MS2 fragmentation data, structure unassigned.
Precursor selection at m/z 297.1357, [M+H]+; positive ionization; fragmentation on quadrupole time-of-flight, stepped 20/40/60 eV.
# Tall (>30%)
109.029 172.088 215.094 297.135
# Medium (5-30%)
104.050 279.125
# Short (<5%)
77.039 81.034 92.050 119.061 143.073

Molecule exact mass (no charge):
296.1273
What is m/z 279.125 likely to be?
C16H15N4O+
Loss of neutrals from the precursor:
H2O (water) to 279.125
Q: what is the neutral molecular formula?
C16H16N4O2
Ring/double-bond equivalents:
11
Top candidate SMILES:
C(CNC(=O)c1occc1C)c1nc(-c2ccccc2)n[nH]1
Record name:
3-methyl-N-[2-(3-phenyl-1H-1,2,4-triazol-5-yl)ethyl]furan-2-carboxamide
